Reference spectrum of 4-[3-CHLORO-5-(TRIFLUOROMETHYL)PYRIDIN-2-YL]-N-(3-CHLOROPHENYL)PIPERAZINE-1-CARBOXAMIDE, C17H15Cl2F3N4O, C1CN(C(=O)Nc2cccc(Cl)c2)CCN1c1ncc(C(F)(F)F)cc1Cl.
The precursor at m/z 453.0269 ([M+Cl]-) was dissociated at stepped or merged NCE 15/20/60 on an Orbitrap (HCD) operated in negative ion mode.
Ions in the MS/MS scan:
> 30 %: 112.9850 / 194.9935 [C6H3ClF3N2-] / 248.9593 / 264.0506 / 417.0496 [C17H14Cl2F3N4O-]
